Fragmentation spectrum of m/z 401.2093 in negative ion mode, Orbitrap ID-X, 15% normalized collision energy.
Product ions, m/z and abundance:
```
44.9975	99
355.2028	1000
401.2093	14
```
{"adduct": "[M+HCOO]-", "fragments": "355.2028 C21H27N2O3-", "neutral_losses": "CH2O2 (formic acid from the adduct) to 355.2028", "formula": "C21H28N2O3", "rdbe": "9", "groups": "amide; benzene ring", "smiles": "CC1(C)CCC(NC(=O)C2CC23CCOc2ccccc23)(C(N)=O)CC1"}
